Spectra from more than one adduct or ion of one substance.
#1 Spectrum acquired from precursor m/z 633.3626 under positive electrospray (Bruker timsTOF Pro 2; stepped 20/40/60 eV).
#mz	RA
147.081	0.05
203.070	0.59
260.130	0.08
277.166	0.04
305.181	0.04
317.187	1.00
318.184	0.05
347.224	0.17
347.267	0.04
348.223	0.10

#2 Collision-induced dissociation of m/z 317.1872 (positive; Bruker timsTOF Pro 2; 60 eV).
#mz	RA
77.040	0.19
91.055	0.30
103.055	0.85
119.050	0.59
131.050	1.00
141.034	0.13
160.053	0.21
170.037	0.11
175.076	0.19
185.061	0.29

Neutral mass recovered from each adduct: 316.1777 from 633.3626 as [2M+H]+, 316.1799 from 317.1872 as [M+H]+.
FORMULA: C18H24N2O3
FRAGMENTS: from the [2M+H]+ precursor, 317.187 C18H25N2O3+; 260.130 C15H18NO3+; 203.070 C12H11O3+; 147.081 C10H11O+
SMILES: CC1CN(C(=O)C2CC2c2ccc3c(c2)OCCO3)CC(C)N1
